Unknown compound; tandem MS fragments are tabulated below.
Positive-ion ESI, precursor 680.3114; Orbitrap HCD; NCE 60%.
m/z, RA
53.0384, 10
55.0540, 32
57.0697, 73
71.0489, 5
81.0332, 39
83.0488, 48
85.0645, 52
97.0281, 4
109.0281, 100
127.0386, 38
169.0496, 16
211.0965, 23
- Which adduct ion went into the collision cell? [M+NH4]+
- MolecularFormula: C30H46O16
- Any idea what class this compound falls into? Lipids and lipid-like molecules > Saccharolipids
- Predicted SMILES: CC=C(C)C(=O)OC1C(OC2(COC(=O)CC(C)C)OC(COC(=O)C(C)C)C(OC(C)=O)C2O)OC(COC(C)=O)C(O)C1O
